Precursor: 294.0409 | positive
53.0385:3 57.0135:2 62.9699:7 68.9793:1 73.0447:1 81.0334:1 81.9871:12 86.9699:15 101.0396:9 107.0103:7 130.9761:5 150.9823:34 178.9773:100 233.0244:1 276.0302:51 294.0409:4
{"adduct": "[M+H]+", "candidate_formulas": "C11H10F3NO3S (+0.9 ppm), C9H12F5NS2 (+1.7 ppm), C9H7N7O3S (+1.8 ppm), C14H12FNOS2 (-2.8 ppm), C8H8F5NO5 (+4.6 ppm); 29 CHNOPSFCl formulas within 5 ppm", "formula": "C11H10F3NO3S", "precursor_ion": "C11H11F3NO3S+", "fragments": "276.0302 C11H9F3NO2S+, 178.9773 C6H2F3OS+, 150.9823 C5H2F3S+", "neutral_losses": "H2O (water) to 276.0302", "smiles": "O=C(NCC1(C(=O)O)CC1)c1cscc1C(F)(F)F", "instrument": "Orbitrap ID-X, MSn scans merged into one pseudo-MS2", "collision_energy": "merged NCE 15/20/40/60"}
